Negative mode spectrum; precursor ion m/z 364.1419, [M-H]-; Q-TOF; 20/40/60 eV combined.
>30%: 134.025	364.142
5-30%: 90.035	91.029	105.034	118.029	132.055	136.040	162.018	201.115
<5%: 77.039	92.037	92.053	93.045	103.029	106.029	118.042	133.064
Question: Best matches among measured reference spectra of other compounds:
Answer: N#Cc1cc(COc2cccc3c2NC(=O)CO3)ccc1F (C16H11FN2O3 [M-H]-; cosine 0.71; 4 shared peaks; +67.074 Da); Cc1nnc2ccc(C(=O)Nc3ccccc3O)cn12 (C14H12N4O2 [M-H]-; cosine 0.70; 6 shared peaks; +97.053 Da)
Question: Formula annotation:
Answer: C19H19N5O3
Question: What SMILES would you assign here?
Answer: N1(C(=O)Cc2ccccc2[N+](=O)[O-])CCCC(c2nnc3ccccn23)C1
